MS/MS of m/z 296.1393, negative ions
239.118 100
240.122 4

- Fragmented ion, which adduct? [M-H]-
- Neutral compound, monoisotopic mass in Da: 297.1477
- What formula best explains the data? C17H19N3O2
- Peak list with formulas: 239.118 C15H15N2O-
- Groups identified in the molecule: amide, imide, aniline nitrogen, urea, benzene ring
- Suggested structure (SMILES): CNC(=O)NC(=O)CNc1ccccc1Cc1ccccc1
- Name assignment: 1-{2-[(2-benzylphenyl)amino]acetyl}-3-methylurea
- Instrument: Bruker timsTOF Pro 2
- Which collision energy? 20 eV
- CCS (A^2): 186.2
